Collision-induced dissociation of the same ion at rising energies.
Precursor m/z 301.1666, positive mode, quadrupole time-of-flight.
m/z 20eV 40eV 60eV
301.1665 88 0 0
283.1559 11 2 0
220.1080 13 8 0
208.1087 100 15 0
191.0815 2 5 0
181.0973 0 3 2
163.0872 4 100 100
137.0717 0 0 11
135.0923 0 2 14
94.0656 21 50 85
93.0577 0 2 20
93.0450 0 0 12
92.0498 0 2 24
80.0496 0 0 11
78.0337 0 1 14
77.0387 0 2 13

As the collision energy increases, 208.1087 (C10H14N3O2+) gives way to 163.0872 (C9H11N2O+) as the dominant ion.
What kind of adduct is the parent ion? [M+H]+
Peak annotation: 283.1559 C16H19N4O+; 220.1080 C11H14N3O2+; 208.1087 C10H14N3O2+; 163.0872 C9H11N2O+; 137.0717 C7H9N2O+; 135.0923 C8H11N2+; 94.0656 C6H8N+; 93.0577 C6H7N+
Deduce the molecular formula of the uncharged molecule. C16H20N4O2
Deduced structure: c1(C(=O)NCCc2ccc[nH]2)cc(N2CCOCC2)ccn1
What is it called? 4-(morpholin-4-yl)-N-[2-(1H-pyrrol-2-yl)ethyl]pyridine-2-carboxamide
